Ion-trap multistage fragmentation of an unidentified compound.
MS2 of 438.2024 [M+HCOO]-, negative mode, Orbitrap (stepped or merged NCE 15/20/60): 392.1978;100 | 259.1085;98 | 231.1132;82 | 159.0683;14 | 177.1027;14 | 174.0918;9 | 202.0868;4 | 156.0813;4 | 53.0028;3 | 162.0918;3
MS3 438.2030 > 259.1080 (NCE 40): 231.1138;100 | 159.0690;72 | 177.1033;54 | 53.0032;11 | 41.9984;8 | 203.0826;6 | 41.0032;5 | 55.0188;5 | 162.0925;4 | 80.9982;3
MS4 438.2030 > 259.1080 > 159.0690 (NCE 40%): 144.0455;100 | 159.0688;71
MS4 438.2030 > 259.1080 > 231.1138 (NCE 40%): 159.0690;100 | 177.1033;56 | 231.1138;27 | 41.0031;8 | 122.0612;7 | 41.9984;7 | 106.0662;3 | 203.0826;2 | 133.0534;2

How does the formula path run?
C24H28N3O5- -(C10H13NO2)-> C14H15N2O3- -(C4H6NO2)-> C10H9NO-
C24H28N3O5- -(C10H13NO2)-> C14H15N2O3- -(CO)-> C13H15N2O2-
formula	C23H27N3O3
smiles	CN(C)C(=O)Cc1ccc(NC(=O)C2CC(=O)N(c3ccccc3CC)C2)cc1
